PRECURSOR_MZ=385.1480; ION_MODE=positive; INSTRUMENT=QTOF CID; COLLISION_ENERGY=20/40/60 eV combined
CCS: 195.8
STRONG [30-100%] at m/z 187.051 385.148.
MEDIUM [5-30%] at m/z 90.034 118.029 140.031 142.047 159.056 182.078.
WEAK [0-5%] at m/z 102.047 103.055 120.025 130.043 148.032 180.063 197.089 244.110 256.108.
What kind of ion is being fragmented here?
[M+H]+
Neutral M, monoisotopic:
384.1398
Which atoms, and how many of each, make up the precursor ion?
C20H19F2N4O2+
Key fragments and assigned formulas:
187.051 C10H7N2O2+, 182.078 C10H10F2N+, 142.047 C7H6F2N+, 140.031 C7H4F2N+, 118.029 C7H4NO+, 90.034 C6H4N+
Which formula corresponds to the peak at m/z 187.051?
C10H7N2O2+
Determine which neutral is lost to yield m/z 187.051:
C10H12F2N2
Formula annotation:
C20H18F2N4O2
Total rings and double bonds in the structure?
13
Groups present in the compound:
amide, aniline nitrogen, benzene ring, pyrrolidine, aryl fluoride
SMILES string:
Cc1nnc(-c2cccc(C(=O)NC3CCN(c4c(F)cccc4F)C3)c2)o1
What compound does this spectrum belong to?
N-[1-(2,6-difluorophenyl)pyrrolidin-3-yl]-3-(5-methyl-1,3,4-oxadiazol-2-yl)benzamide
